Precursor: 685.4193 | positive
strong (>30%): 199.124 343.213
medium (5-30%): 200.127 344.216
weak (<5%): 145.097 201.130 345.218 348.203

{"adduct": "[2M+H]+", "neutral_mass": "342.2056", "formula": "C19H26N4O2", "smiles": "COC1CNC(C(=O)NC(C)c2ccc(-n3nc(C)cc3C)cc2)C1", "instrument": "Bruker timsTOF Pro 2", "collision_energy": "40 eV", "ccs": "247.1"}
